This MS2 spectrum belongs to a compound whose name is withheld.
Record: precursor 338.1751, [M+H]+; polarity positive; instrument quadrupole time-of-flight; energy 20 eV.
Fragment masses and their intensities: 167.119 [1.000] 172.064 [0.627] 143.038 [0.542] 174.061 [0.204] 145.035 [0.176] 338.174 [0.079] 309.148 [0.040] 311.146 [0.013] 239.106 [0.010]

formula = C16H24ClN5O
groups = secondary amine; pyrazole; aryl chloride
smiles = CCn1nccc1C1OCCC1CNCc1nn(C)c(C)c1Cl
name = [(4-chloro-1,5-dimethyl-1H-pyrazol-3-yl)methyl]({[(2R,3S)-2-(1-ethyl-1H-pyrazol-5-yl)oxolan-3-yl]methyl})amine
